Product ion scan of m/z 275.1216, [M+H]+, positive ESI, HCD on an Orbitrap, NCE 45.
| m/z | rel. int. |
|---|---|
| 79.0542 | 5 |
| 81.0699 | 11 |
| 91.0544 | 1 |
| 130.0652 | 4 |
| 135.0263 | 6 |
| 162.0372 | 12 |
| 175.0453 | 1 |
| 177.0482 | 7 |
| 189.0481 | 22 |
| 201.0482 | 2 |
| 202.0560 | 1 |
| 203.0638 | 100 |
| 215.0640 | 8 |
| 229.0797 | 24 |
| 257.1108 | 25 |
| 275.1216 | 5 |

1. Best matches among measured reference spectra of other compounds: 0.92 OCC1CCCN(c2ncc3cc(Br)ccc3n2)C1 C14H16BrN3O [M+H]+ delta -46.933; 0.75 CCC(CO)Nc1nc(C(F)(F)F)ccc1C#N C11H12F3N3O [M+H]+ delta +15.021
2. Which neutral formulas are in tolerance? C10H21F2O4P (-0.8 ppm), C9H17F3N2O4 (+1.0 ppm), C15H18N2OS (+1.2 ppm), C14H20ClFO2 (+2.7 ppm), C12H19FN2O2S (-2.9 ppm); 11 CHNOPSFCl formulas within 5 ppm
3. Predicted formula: C15H18N2OS
4. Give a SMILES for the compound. OC1CCCN(c2ncc(-c3ccccc3)s2)CC1
